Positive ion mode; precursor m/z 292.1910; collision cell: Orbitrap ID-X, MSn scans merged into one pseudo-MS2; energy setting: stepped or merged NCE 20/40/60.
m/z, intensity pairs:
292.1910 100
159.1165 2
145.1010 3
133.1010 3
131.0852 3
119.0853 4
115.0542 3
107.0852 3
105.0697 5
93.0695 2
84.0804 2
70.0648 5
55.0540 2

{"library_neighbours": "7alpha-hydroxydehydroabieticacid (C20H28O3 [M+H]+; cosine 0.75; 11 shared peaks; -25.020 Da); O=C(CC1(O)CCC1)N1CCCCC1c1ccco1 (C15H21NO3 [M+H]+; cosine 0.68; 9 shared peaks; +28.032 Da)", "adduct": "[M+H]+", "candidate_formulas": "C17H25NO3 (+1.0 ppm), C10H25N7OS (-1.4 ppm), C15H27F2NS (+1.7 ppm), C12H26ClN5O (+3.9 ppm); 6 CHNOPSFCl formulas within 5 ppm", "formula": "C17H25NO3", "fragments": "119.0853 C9H11+; 105.0697 C8H9+; 70.0648 C4H8N+", "class": "Stenine-type alkaloids", "np_class": "Alkaloids / Ornithine alkaloids / Stemona alkaloids", "groups": "lactone; lactam", "name": "2-Oxostenine", "smiles": "CCC1C2CCCCN3C(=O)CC(C4C(C)C(=O)OC14)C23", "main_family": "Stemonaceae"}
